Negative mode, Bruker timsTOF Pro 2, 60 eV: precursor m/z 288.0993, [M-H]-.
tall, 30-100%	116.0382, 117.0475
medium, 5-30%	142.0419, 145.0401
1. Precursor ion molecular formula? C14H14N3O4-
2. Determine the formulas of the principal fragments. 145.0401 C8H5N2O-; 142.0419 C8H4N3-; 117.0475 C7H5N2-; 116.0382 C7H4N2-
3. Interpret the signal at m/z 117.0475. C7H5N2-
4. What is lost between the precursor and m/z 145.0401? C6H9NO3
5. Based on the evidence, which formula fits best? C14H15N3O4
6. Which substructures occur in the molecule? carboxylic acid, amide, methoxy, benzene ring, pyrrolidine, pyrazole
7. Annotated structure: COC1(C(=O)O)CCN(C(=O)c2ccc3[nH]ncc3c2)C1
